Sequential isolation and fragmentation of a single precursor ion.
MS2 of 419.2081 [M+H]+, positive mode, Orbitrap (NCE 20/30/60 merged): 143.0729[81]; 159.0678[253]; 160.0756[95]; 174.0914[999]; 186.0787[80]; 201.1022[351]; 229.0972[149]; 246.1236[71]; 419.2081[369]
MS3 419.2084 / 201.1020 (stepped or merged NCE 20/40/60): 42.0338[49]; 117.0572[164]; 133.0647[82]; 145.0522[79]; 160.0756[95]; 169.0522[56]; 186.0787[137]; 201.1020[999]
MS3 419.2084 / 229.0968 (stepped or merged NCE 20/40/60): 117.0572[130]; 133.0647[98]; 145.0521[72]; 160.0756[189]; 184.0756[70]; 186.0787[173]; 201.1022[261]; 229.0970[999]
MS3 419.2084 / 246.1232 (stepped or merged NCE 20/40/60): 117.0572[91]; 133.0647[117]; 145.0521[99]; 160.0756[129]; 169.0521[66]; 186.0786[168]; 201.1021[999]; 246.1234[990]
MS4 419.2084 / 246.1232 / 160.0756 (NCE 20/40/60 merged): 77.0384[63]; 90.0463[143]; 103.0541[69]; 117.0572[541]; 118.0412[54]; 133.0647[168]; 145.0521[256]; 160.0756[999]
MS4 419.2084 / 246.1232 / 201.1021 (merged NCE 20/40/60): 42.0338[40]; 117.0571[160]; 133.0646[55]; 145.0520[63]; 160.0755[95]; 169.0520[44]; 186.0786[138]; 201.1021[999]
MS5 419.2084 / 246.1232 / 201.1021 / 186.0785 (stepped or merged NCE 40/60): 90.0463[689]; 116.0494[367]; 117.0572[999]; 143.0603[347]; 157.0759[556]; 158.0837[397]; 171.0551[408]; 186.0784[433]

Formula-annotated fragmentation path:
C24H27N4O3+, minus C12H14N2O2 gives C12H13N2O+
C24H27N4O3+, minus C11H14N2O gives C13H13N2O2+
C24H27N4O3+, minus C11H11NO gives C13H16N3O2+, minus C3H6N2O gives C10H10NO+
C24H27N4O3+, minus C11H11NO gives C13H16N3O2+, minus CH3NO gives C12H13N2O+, minus CH3 gives C11H10N2O+
{"formula": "C24H26N4O3", "class": "Organoheterocyclic compounds > Azoles > Pyrazoles", "smiles": "c12ccc(OC)cc1c(CCNC(=O)Cc1c(-c3ccc(OC)cc3)n[nH]c1C)c[nH]2"}
